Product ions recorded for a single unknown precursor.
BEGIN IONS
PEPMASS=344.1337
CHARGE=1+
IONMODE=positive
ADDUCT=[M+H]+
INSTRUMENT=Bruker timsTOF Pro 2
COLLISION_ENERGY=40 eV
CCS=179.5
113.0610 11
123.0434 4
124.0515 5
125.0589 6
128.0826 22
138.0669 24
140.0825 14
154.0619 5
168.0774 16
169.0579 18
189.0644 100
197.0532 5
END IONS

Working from [M+H]+: M = 344.1337 - 1.0073 = 343.1264 Da.
59 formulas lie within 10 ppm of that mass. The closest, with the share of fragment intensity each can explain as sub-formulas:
C15H21NO8 -0.9 ppm, 100%
C14H16F3N5O2 +2.4 ppm, 100%
C16H17N5O4 -4.8 ppm, 100%
C11H17N7O6 +7.0 ppm, 100%
Fragments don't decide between C14H16F3N5O2 and C15H21NO8 here. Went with C14H16F3N5O2 (+2.4 ppm, RDBE 8).
The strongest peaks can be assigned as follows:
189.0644 C8H8F3N2+, loss of C6H9N3O2
168.0774 C7H10N3O2+, loss of C7H7F3N2
154.0619 C6H8N3O2+, loss of C8H9F3N2
128.0826 C5H10N3O+, loss of C9H7F3N2O
For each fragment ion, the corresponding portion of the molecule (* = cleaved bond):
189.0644 *Cn1nc(C(F)(F)F)c2c1CCC2
168.0774 *CC(=O)Nc1cc(OC)n(C)n1
154.0619 *C(=O)Nc1cc(OC)n(C)n1
128.0826 *Nc1cc(OC)n(C)n1
It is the C14H16F3N5O2 compound drawn as COc1cc(NC(=O)Cn2nc(C(F)(F)F)c3c2CCC3)nn1C.
